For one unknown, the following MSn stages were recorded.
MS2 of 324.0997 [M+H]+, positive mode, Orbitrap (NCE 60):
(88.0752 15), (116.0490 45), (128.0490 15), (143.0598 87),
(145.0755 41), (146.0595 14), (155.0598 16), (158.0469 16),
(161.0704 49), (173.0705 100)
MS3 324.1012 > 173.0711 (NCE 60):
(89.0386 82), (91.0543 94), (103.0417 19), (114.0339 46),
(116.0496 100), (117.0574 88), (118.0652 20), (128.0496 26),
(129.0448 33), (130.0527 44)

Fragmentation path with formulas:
C14H18N3O4S+ -(C4H9NO3S)-> C10H9N2O+
What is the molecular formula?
C14H17N3O4S
Connectivity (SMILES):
COc1ccc2cccc(NS(=O)(=O)N3CCOCC3)c2n1
